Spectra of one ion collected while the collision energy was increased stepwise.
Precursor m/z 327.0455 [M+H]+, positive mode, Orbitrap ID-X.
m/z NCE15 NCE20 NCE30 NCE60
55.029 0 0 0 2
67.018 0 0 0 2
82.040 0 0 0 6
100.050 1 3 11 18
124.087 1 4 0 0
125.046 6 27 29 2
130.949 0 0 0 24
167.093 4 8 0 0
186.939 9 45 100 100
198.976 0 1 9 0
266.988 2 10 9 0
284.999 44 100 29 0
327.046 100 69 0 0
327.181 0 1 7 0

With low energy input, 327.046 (C12H16BrN4O2+) is the prominent product ion; with high energy input, 186.939 (C6H4BrO2+) is.
Question: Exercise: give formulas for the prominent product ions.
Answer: 284.999 C9H10BrN4O2+; 266.988 C9H8BrN4O+; 186.939 C6H4BrO2+; 130.949 C4H4Br+; 125.046 C4H5N4O+
Question: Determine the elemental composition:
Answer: C12H15BrN4O2
Question: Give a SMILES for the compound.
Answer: Cc1cc(Br)oc1C(=O)NCc1nncn1C(C)C
